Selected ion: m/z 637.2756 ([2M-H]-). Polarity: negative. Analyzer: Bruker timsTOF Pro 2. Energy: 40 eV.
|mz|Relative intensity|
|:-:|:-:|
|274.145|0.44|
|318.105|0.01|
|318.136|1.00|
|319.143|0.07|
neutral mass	319.1420
fragments	318.136 C17H20NO5-; 274.145 C16H20NO3-
formula	C17H21NO5
smiles	O=C(O)CC1COCCN1C(=O)c1cccc(C2CCOC2)c1
